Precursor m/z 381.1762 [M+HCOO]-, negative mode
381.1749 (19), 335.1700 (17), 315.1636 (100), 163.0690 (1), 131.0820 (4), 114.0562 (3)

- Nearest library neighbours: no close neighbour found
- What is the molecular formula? C14H23F3N4O2
- Elemental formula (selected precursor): C15H24F3N4O4-
- Parent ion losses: CH2O2 (formic acid from the adduct) to 335.1700
- Candidate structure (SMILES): FC(F)(F)Cn1nc(C)c(C(C)NC(=O)NCC(C)(C)O)c1C
- Instrument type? Bruker timsTOF Pro 2
- Energy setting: stepped 20/40/60 eV
- Collision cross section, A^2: 187.7
